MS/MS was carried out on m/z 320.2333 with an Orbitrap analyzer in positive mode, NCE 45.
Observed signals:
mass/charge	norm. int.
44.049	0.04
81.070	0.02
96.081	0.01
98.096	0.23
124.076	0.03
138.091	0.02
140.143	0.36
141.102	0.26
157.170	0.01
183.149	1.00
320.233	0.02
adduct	[M+H]+
formula	C18H29N3O2
smiles	c1cccc(OCCNC(=O)NCC2CCN(C(C)C)CC2)c1
